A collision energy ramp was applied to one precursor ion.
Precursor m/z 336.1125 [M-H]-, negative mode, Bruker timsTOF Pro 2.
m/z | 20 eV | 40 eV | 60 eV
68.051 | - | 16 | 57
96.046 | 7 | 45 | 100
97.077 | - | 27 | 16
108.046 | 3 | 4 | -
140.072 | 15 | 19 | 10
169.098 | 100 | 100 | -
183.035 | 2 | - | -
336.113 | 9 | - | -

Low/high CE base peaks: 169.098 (C8H13N2O2-) / 96.046 (C5H6NO-).
1. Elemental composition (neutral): C16H20ClN3O3
2. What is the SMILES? C1CN(C(=O)NCc2ccccc2Cl)CCC12NC(=O)C(C)O2
